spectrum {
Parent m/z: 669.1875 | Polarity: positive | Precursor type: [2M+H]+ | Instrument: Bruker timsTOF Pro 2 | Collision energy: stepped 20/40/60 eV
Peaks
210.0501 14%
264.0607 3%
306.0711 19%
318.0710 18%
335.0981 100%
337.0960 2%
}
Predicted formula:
C15H15FN4O2S
Which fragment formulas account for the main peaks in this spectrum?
318.0710 C15H13FN3O2S+; 264.0607 C12H11FN3OS+; 210.0501 C9H9FN3S+
What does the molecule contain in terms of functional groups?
amide; lactam; benzene ring; aryl fluoride
Connectivity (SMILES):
c1cc(Cc2nnc(NC(=O)C3CCC(=O)NC3)s2)ccc1F
State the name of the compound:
N-{5-[(4-fluorophenyl)methyl]-1,3,4-thiadiazol-2-yl}-6-oxopiperidine-3-carboxamide
